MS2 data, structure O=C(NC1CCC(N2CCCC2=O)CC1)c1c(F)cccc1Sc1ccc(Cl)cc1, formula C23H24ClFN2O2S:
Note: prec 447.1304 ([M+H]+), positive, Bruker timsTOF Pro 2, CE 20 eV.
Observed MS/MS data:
[86.0604] 0.04 = C4H8NO+, [166.1236] 1.00, [264.9894] 0.25 = C13H7ClFOS+, [362.0780] 0.05 = C19H18ClFNOS+, [447.1311] 0.49 = C23H25ClFN2O2S+
Ion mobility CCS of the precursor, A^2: 197.3
